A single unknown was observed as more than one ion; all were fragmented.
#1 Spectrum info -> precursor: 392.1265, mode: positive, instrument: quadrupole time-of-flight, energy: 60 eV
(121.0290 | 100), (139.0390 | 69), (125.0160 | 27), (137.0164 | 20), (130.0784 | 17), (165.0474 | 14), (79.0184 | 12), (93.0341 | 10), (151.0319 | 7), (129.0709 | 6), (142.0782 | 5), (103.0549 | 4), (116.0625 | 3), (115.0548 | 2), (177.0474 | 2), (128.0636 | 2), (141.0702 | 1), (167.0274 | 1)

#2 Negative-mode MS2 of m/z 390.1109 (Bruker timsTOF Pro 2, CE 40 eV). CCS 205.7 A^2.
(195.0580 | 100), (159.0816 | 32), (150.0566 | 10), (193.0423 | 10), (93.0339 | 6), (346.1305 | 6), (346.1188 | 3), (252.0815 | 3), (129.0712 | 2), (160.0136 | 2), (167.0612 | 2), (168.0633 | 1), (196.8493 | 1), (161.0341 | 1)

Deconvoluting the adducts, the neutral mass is 391.1192 from 392.1265 as [M+H]+, 391.1182 from 390.1109 as [M-H]-.
{"formula": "C20H22ClNO5", "fragments": "from the [M-H]- precursor, 195.0580 C11H12ClO-; 193.0423 C11H10ClO-; 159.0816 C11H11O-; 150.0566 C8H8NO2-; 93.0339 C6H5O-", "smiles": "Cc1oc(CN(C)C(=O)C2(c3ccc(Cl)cc3)CCOCC2)cc1C(=O)O"}
